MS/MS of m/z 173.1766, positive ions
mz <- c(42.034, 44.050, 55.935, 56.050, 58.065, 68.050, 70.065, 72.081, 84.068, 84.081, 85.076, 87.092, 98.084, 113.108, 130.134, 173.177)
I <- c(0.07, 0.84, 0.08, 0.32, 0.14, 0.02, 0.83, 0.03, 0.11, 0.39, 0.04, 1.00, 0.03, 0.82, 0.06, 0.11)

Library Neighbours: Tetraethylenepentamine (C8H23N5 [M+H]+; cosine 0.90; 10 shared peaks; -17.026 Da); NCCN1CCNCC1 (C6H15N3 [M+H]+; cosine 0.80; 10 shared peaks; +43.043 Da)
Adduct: [M+H]+
Formula: C8H20N4
Precursor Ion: C8H21N4+
Groups: secondary amine
Smiles: C1CNCCNCCNCCN1
Name: Cyclen
Instrument: Orbitrap ID-X
Collision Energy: NCE 45
